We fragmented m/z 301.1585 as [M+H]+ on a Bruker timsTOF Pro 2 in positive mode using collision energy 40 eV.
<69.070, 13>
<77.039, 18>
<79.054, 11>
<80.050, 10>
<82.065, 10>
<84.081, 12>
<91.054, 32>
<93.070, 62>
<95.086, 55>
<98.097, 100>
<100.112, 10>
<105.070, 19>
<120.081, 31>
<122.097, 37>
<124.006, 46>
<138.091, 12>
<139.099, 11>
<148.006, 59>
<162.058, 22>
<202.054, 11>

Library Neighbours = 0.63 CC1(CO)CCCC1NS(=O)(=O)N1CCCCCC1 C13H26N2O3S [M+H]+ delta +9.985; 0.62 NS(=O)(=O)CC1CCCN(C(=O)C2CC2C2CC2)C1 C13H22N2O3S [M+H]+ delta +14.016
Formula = C14H24N2O3S
Smiles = CC1CCCN(S(=O)(=O)N2CC3C4CCC(O4)C3C2)C1
